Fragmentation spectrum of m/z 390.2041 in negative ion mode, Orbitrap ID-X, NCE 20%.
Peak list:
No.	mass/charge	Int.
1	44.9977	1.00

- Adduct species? [M+HCOO]-
- Which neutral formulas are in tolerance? C12H27N9OS (-0.1 ppm), C14H30F3N3OS (-0.8 ppm), C19H27N3O3 (+1.9 ppm); 16 CHNOPSFCl formulas within 5 ppm
- Which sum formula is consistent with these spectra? C19H27N3O3
- Does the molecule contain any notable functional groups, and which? amide; urea; benzene ring; pyrrolidine
- Proposed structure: CNC(=O)c1ccc(CNC(=O)N2CCC(C3CCOCC3)C2)cc1
